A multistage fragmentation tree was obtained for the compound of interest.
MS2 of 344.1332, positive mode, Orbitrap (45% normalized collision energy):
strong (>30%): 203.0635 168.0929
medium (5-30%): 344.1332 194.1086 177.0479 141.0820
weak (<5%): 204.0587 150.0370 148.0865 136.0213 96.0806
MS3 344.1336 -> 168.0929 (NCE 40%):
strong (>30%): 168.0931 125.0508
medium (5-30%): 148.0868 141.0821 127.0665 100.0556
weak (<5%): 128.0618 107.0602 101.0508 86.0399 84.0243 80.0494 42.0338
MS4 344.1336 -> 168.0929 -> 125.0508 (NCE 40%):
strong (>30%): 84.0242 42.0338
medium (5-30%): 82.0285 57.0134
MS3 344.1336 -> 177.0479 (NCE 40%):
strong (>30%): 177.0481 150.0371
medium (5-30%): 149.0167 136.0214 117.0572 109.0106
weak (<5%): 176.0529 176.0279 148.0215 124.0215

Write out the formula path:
C17H19FN5S+ -(C9H8N2S)-> C8H11FN3+ -(C2H5N)-> C6H6FN2+
C17H19FN5S+ -(C8H10FN3)-> C9H9N2S+
Adduct: [M+H]+
Formula: C17H18FN5S
Smiles: Cc1nc(C)c(F)c(N2CCN(c3nc4ccccc4s3)CC2)n1
